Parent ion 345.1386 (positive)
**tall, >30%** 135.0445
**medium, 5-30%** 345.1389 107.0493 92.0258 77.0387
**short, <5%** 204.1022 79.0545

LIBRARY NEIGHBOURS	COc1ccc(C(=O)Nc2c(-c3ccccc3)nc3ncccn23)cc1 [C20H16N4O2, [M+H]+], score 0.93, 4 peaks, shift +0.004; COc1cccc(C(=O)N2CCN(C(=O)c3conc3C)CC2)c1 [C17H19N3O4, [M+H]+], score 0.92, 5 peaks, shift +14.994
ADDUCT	[M+H]+
CANDIDATE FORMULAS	C17H20N4O2S (+1.8 ppm), C16H22ClFN2O3 (+3.0 ppm), C16H22ClF5 (-4.9 ppm), C10H21FN4O8 (-8.8 ppm), C13H16N10S (+9.6 ppm); 72 CHNOPSFCl formulas within 10 ppm
FORMULA	C17H20N4O2S
RDBE	10
SMILES	COc1ccc(C(=O)N2CCN(c3nc(C4CC4)ns3)CC2)cc1
INSTRUMENT	Bruker timsTOF Pro 2
COLLISION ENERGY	20/40/60 eV combined
CCS	188.3
